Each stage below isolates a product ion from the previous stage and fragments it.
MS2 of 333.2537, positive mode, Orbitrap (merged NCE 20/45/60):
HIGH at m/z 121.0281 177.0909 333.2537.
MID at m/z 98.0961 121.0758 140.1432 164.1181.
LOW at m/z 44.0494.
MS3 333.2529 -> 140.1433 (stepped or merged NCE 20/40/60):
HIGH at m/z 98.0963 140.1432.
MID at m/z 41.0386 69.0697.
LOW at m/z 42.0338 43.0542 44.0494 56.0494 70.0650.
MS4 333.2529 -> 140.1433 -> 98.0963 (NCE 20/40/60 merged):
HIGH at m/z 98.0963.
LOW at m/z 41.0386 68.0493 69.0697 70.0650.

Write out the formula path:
C20H33N2O2+ -(C11H15NO2)-> C9H18N+ -(C3H6)-> C6H12N+
What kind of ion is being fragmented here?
[M+H]+
Provide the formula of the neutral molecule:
C20H32N2O2
SMILES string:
CCCCOc1ccc(C(=O)NCC2CCN(C(C)C)CC2)cc1
